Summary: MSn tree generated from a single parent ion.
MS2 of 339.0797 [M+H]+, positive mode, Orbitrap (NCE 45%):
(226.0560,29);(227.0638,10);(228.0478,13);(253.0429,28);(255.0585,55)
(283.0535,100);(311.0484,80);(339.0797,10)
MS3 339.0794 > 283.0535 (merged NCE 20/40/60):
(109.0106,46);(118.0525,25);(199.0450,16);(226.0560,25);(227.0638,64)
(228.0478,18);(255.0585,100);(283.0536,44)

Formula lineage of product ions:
C18H15N2O3S+ -(C3H4O)-> C15H11N2O2S+
- Predicted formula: C18H14N2O3S
- 2D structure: O=C(Nc1ccc(-c2nc3ccccc3s2)cc1)C1=COCCO1
